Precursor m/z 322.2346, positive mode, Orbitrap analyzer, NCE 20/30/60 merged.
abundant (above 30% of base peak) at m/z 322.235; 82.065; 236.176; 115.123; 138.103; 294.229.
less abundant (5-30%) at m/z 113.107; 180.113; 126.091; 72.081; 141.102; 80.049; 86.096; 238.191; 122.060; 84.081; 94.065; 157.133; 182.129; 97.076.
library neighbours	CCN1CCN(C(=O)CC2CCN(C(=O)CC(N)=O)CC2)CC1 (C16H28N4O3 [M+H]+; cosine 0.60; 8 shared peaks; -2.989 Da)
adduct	[M+H]+
formula	C15H27N7O
precursor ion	C15H28N7O+
fragments	236.176 C13H22N3O+; 115.123 C6H15N2+; 82.065 C5H8N+
rdbe	6
groups	amide; tertiary amine; piperidine; piperazine
smiles	CCN1CCN(C(=O)CC2CCN(c3nnnn3C)CC2)CC1
name	1-(4-ethylpiperazin-1-yl)-2-[1-(1-methyl-1H-1,2,3,4-tetrazol-5-yl)piperidin-4-yl]ethan-1-one
